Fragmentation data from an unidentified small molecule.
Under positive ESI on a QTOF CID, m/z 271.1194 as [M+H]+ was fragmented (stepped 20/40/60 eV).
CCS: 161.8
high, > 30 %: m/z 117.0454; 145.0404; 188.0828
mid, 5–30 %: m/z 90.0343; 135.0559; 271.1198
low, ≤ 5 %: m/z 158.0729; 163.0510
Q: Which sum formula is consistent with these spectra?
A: C14H14N4O2
Q: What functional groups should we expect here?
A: amide; nitrile; pyridine
Q: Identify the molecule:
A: 5-cyano-N,6-dimethyl-N-[(5-methyl-1,2-oxazol-3-yl)methyl]pyridine-2-carboxamide
Q: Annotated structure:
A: Cc1cc(CN(C)C(=O)c2ccc(C#N)c(C)n2)no1
